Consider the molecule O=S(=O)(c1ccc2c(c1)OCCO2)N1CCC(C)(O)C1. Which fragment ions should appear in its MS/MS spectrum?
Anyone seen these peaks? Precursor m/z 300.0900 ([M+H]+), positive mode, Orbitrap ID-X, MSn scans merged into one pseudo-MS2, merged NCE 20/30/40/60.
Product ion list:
s (over 30%): 107.0127 [C6H3O2+], 153.0546, 199.0060 [C8H7O4S+] | m (5 to 30%): 51.0229 [C4H3+], 55.0178 [C3H3O+], 79.0178 [C5H3O+], 81.0334 [C5H5O+], 109.0284 [C6H5O2+], 135.0441 [C8H7O2+], 151.0390, 282.0797 [C13H16NO4S+]
